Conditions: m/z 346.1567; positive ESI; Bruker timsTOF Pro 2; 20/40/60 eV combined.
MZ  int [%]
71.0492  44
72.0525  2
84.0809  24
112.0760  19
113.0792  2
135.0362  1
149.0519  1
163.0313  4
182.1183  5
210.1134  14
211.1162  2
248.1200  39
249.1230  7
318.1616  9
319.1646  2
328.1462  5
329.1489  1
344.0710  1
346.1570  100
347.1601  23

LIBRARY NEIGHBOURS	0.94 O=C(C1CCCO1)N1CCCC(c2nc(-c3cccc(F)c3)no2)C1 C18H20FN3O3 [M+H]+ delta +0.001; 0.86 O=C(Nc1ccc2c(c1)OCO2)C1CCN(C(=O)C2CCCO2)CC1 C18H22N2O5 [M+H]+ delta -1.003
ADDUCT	[M+H]+
FORMULA	C18H20FN3O3
PRECURSOR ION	C18H21FN3O3+
NEUTRAL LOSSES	H2O (water) to 328.1462; CO (carbon monoxide) to 318.1616
SMILES	O=C(C1CCCO1)N1CCCC(c2nc(-c3ccc(F)cc3)no2)C1
